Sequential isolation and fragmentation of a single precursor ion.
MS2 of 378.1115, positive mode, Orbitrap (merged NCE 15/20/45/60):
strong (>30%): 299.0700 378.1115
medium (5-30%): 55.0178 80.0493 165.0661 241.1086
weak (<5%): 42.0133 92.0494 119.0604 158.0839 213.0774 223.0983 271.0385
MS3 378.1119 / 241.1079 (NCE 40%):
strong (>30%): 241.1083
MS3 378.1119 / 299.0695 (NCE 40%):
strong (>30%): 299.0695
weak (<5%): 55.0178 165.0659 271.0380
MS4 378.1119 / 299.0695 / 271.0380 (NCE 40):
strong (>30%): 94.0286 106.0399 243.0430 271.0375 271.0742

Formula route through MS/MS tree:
C20H17ClN5O+, minus C7H4ClN gives C13H13N4O+
C20H17ClN5O+, minus C5H5N gives C15H12ClN4O+, minus C2H4 gives C13H8ClN4O+
Q: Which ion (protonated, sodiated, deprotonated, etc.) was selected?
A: [M+H]+
Q: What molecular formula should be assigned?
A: C20H16ClN5O
Q: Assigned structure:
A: O=C1CCCC2=C1C(c1ccccc1Cl)N1NC(c3ccncc3)=NC1=N2
